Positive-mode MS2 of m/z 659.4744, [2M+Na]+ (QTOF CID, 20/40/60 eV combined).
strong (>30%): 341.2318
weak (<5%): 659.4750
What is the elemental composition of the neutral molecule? C18H30N4O.
